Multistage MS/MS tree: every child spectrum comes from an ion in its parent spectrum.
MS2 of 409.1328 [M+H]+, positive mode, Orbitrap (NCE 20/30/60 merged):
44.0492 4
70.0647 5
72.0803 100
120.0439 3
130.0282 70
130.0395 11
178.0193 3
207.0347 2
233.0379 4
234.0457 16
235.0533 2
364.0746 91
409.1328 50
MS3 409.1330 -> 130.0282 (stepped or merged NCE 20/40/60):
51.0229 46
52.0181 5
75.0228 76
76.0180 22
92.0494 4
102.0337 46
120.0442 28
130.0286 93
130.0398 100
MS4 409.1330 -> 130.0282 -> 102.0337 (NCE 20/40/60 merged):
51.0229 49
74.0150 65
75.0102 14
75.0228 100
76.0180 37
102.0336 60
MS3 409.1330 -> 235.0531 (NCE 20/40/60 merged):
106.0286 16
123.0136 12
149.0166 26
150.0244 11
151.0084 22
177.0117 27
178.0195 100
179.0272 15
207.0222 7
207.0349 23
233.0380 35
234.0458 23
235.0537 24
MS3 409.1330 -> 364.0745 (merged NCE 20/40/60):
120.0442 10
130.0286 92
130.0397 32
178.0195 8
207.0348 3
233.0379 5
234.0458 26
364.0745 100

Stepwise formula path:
C21H21N4O3S+ -(C10H10N2O)-> C11H11N2O2S+
C21H21N4O3S+ -(C2H7N)-> C19H14N3O3S+
Formula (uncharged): C21H20N4O3S. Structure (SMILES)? C(#N)c1ccc(C(=O)N(CCN(C)C)c2nc3cc4c(cc3s2)OCCO4)cc1.
